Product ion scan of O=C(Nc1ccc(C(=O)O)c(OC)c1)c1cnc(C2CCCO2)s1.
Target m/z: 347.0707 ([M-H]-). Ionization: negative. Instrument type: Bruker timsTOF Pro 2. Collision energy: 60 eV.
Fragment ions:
large (> 30 %): 118.030 [C7H4NO-]
medium (5–30 %): 105.034 [C7H5O-],116.014 [C7H2NO-],133.017 [C7H3NO2-],134.025 [C7H4NO2-],154.033 [C7H8NOS-],162.001 [C8H4NOS-],172.042,189.997,287.049 [C14H11N2O3S-]
small (≤ 5 %): 154.041
CCS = 186.7
